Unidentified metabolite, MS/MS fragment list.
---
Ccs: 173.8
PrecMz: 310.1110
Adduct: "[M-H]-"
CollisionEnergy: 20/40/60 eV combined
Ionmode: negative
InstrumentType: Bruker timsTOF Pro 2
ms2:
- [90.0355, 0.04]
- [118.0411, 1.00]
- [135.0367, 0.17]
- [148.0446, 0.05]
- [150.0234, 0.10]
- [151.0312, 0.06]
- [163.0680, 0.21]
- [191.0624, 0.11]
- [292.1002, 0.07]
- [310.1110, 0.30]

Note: [M-H]- assumed; M = 310.1110 + 1.0073 = 311.1183 Da.
10 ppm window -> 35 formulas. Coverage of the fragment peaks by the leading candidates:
C16H14FN5O +0.1 ppm, 100%
C13H15F2N5O2 -3.6 ppm, 96%
C14H19FN3O2P -5.2 ppm, 96%
Top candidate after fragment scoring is C16H14FN5O at +0.1 ppm with RDBE 12.
Fragment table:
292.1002 C16H11FN5-, loss of water (H2O)
191.0624 C10H8FN2O-, loss of C6H5N3
163.0680 C9H8FN2-, loss of C7H5N3O
151.0312 C7H4FN2O-, loss of C9H9N3
148.0446 C8H5FN2-, loss of C8H8N3O
135.0367 C7H4FN2-, loss of C9H9N3O
118.0411 C6H4N3-, loss of C10H9FN2O
90.0355 C6H4N-, loss of C10H9FN4O
Candidate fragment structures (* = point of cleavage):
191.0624 *C(=O)Nc1ccc(F)cc1NC1CC1
163.0680 *Nc1ccc(F)cc1NC1CC1
151.0312 *Nc1cc(F)ccc1NC(*)=O
118.0411 *c1cnn2ncccc12
With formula C16H14FN5O, the structure that explains the spectrum is O=C(Nc1ccc(F)cc1NC1CC1)c1cnn2ncccc12.
